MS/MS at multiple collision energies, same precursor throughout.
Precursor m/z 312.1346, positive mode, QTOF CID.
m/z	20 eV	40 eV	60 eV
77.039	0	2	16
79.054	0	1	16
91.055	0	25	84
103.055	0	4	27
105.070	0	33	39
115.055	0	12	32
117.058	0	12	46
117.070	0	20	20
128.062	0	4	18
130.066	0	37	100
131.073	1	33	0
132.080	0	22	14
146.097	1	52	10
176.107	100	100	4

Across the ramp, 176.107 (C11H14NO+) is the base peak at the low end and 130.066 (C9H8N+) at the high end.
{"adduct": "[M+H]+", "fragments": "176.107 C11H14NO+; 146.097 C10H12N+; 132.080 C9H10N+; 131.073 C9H9N+; 130.066 C9H8N+; 128.062 C10H8+; 117.070 C9H9+; 117.058 C8H7N+", "formula": "C17H17N3O3", "smiles": "c1(-c2ccoc2)noc(CN2CCOC(c3ccccc3)C2)n1", "name": "4-{[3-(furan-3-yl)-1,2,4-oxadiazol-5-yl]methyl}-2-phenylmorpholine"}
